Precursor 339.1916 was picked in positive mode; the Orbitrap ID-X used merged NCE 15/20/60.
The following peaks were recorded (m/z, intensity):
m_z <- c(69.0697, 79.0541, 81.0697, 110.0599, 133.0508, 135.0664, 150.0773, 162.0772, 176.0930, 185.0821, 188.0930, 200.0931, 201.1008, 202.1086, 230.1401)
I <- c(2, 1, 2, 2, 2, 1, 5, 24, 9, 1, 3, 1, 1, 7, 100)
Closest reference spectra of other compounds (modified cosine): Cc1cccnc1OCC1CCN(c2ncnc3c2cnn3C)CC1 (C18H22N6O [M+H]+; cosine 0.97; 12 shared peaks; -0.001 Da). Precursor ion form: [M+H]+. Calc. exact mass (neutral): 338.1855. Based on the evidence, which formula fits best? C18H22N6O. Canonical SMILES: Cc1cnccc1OCC1CCN(c2ncnc3c2ncn3C)CC1.
